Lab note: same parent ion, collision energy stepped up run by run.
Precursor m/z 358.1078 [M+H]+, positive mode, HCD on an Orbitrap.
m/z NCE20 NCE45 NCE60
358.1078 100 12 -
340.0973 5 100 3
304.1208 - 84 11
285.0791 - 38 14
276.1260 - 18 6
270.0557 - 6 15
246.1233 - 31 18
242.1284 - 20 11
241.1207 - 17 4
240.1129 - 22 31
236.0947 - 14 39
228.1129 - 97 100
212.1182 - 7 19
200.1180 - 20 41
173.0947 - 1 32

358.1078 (C16H22Cl2N3O2+) is most intense at low collision energy but is overtaken by 228.1129 (C13H14N3O+) at high collision energy.
Q: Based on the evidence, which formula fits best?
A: C16H21Cl2N3O2
Q: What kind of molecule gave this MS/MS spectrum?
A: Organoheterocyclic compounds / Benzimidazoles
Q: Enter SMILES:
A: Cn1c(CCCC(=O)O)nc2cc(N(CCCl)CCCl)ccc21
Q: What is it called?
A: Bendamustine
